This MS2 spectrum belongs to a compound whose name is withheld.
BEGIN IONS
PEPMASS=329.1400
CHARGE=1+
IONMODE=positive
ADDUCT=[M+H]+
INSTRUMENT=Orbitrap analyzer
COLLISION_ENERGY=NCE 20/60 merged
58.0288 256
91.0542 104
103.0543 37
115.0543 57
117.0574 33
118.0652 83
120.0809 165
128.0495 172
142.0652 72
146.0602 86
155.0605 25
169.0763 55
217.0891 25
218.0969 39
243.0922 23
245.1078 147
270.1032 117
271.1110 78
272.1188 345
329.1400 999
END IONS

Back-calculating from [M+H]+, 329.1400 - 1.0073 yields a neutral mass of 328.1327 Da.
The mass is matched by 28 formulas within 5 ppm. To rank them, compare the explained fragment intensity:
C20H16N4O +1.0 ppm, 100%
C12H20N6O3S +2.9 ppm, 96%
C10H14F2N10O +2.2 ppm, 89%
C15H16F4N4 +4.9 ppm, 73%
Fragment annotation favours C20H16N4O, with a +1.0 ppm error and RDBE of 15.
Explained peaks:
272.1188 C18H14N3+, loss of C2H3NO
270.1032 C18H12N3+, loss of C2H5NO
118.0652 C8H8N+, loss of C12H9N3O
117.0574 C8H7N+, loss of C12H10N3O
58.0288 C2H4NO+, loss of C18H13N3
Name: AZ32; Formula: C20H16N4O; SMILES: c1cccc(-c2cn3c(-c4ccc(C(=O)NC)cc4)cnc3cn2)c1
